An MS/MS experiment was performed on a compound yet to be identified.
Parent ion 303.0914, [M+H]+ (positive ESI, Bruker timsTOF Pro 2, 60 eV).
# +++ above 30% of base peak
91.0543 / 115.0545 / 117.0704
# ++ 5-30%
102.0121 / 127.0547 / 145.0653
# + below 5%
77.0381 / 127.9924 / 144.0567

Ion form [M+H]+; neutral M computed as 303.0914 - 1.0073 = 302.0841.
51 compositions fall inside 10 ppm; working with C14H14N4O2S (+1.2 ppm; RDBE 10).
Fragment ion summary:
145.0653 C10H9O+, loss of C4H6N4OS
127.0547 C10H7+, loss of C4H8N4O2S
117.0704 C9H9+, loss of C5H6N4O2S
115.0545 C9H7+, loss of C5H8N4O2S
91.0543 C7H7+, loss of C7H8N4O2S
Substructures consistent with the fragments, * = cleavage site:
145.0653 *C(C)c1cc2ccccc2o1
Correct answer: CC(c1cc2ccccc2o1)N(C)C(=O)Nc1nncs1 with formula C14H14N4O2S
